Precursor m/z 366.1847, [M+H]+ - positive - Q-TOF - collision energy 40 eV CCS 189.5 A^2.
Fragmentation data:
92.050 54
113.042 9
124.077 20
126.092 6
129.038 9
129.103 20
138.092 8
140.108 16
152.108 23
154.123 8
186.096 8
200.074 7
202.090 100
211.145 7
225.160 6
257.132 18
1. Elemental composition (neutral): C18H27N3O3S
2. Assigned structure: CCNC(=O)CN1CCOC2(CCS(=O)(=Nc3ccccc3)CC2)C1
